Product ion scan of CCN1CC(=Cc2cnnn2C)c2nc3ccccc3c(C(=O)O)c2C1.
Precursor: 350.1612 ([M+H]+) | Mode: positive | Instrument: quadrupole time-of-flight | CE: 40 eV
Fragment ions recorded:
#  质荷比  相对强度 [%]  归属
1  207.0927  100  C14H11N2+
2  267.1136  46  C16H15N2O2+
3  235.1243  21  C16H15N2+
4  263.0819  18
5  180.0817  16  C13H10N+
6  251.0821  15  C15H11N2O2+
7  219.0921  15  C15H11N2+
8  248.1192  14
9  221.1076  14  C15H13N2+
10  218.0846  13
11  194.0965  12
12  291.1131  12
13  263.1187  12
14  181.0814  11
15  217.0774  11
16  233.1049  11
CCS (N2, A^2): 189.9
